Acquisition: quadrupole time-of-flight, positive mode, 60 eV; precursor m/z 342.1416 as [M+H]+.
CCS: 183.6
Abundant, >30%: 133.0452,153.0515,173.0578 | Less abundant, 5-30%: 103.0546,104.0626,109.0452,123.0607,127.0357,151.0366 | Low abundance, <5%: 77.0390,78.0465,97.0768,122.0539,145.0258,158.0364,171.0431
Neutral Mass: 341.1351
Precursor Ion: C16H19F3N3O2+
Fragments: 173.0578 C9H8F3+; 153.0515 C9H7F2+; 133.0452 C9H6F+; 127.0357 C7H5F2+; 123.0607 C8H8F+
Diagnostic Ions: 77.0390 = phenyl
Formula: C16H18F3N3O2
Rdbe: 8
Groups: lactam, tertiary amine, benzene ring, piperazine, trifluoromethyl
Smiles: Cc1cc(C(F)(F)F)ccc1CN1CCN2C(=O)C(=O)NCC2C1
